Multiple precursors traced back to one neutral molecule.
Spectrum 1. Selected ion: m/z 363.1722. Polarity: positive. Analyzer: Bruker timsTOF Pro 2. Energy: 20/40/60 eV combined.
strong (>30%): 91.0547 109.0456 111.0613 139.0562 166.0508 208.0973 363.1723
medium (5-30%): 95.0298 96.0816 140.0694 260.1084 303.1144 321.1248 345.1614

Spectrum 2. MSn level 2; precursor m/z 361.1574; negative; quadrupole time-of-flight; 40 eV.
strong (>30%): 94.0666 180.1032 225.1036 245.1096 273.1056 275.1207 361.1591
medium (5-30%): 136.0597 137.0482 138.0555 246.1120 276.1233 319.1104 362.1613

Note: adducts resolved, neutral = 362.1649 from 363.1722 as [M+H]+, 362.1647 from 361.1574 as [M-H]-.
Write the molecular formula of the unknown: C19H23FN2O4
Major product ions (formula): from the [M+H]+ precursor, 208.0973 C11H14NO3+, 139.0562 C8H8FO+, 111.0613 C7H8F+, 109.0456 C7H6F+, 91.0547 C7H7+
Identify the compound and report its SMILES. Cc1[nH]c(C(=O)NCc2ccc(CO)c(F)c2)c(C)c1C(=O)OC(C)C
